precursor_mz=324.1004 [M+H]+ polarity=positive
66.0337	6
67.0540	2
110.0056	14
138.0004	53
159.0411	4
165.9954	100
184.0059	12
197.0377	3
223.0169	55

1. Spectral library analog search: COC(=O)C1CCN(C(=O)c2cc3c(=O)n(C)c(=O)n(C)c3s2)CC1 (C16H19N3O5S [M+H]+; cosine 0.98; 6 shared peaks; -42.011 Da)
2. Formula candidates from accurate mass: C9H15ClF5N5 (-1.5 ppm), C14H17N3O4S (-2.6 ppm), C8H16F3N3O7 (-2.8 ppm), C11H19Cl2N5O2 (+4.8 ppm); 33 CHNOPSFCl formulas within 5 ppm
3. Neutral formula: C14H17N3O4S
4. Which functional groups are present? amide; thiophene; pyrimidine
5. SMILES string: Cn1c(=O)c2cc(C(=O)NCC3CCCO3)sc2n(C)c1=O
6. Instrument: Orbitrap ID-X
7. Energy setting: NCE 60
